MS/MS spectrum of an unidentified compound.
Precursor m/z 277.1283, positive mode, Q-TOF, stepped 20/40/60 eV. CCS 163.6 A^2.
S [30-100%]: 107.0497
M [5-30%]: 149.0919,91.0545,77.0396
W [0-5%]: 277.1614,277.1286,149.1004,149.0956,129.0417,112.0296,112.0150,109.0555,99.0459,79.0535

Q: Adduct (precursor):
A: [M+H]+
Q: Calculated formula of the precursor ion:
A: C13H17N4O3+
Q: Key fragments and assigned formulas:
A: 149.0956 C10H13O+, 107.0497 C7H7O+, 91.0545 C7H7+, 79.0535 C6H7+, 77.0396 C6H5+
Q: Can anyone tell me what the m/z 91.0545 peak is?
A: C7H7+
Q: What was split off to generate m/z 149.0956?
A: C3H4N4O2
Q: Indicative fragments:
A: 91.0545 = benzyl/tropylium, 77.0396 = phenyl
Q: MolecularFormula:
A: C13H16N4O3
Q: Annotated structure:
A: CC(C)Oc1ccccc1CNC(=O)c1nc(=O)[nH][nH]1
